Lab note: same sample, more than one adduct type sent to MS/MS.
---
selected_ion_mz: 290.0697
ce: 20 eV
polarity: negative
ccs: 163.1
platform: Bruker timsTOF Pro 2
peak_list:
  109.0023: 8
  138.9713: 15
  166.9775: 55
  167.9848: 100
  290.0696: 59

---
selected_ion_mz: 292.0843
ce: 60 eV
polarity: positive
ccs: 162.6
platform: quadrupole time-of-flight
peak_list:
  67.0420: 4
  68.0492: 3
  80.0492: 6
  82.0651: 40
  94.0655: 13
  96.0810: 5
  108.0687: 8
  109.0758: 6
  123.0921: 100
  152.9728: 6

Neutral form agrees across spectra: 291.0770 from 290.0697 as [M-H]-; 291.0770 from 292.0843 as [M+H]+.
Formula	C10H12F3N5S
Fragments	from the [M+H]+ precursor, 152.9728 C3F3N2S+; 123.0921 C7H11N2+; 109.0758 C6H9N2+; 94.0655 C6H8N+; 80.0492 C5H6N+
Smiles	Cc1nn(C)c(C)c1CNc1nnc(C(F)(F)F)s1
